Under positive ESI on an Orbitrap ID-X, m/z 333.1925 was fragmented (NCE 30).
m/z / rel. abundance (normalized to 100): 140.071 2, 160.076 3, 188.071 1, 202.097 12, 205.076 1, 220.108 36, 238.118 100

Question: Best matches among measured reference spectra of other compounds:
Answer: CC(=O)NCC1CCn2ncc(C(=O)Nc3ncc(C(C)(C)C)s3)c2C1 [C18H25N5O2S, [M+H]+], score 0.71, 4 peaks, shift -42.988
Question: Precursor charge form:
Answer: [M+H]+
Question: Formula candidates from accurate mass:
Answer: C10H24N10OS (-0.9 ppm), C17H24N4O3 (+1.2 ppm), C17H32O2S2 (+2.6 ppm); 13 CHNOPSFCl formulas within 5 ppm
Question: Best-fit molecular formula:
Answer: C17H24N4O3
Question: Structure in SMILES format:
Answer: CC(=O)NCC1CCn2ncc(C(=O)N3CCOCC34CC4)c2C1
